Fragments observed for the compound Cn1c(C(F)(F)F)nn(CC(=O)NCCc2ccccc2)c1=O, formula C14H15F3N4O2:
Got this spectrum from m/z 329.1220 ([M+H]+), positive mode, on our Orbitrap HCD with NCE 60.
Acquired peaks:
mz 180.0377; rel_int 17; ann C5H5F3N3O+ | mz 159.0413; rel_int 5 | mz 141.0695; rel_int 4 | mz 141.0266; rel_int 9 | mz 123.0161; rel_int 5 | mz 105.0695; rel_int 100; ann C8H9+ | mz 103.0538; rel_int 8; ann C8H7+ | mz 95.0487; rel_int 4 | mz 79.0538; rel_int 12; ann C6H7+
